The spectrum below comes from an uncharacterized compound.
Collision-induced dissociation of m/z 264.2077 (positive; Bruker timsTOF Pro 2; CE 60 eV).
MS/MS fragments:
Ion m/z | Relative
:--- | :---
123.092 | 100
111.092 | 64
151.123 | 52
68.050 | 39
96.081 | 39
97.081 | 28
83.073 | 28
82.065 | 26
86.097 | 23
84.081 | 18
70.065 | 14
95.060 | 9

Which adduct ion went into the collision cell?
[M+H]+
Which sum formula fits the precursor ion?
C15H26N3O+
What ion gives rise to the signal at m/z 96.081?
C6H10N+
Based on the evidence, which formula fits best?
C15H25N3O
Rings/DBs:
5
Putative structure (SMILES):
N#CCCCN1CCC(C(=O)N2CCCCC2)CC1
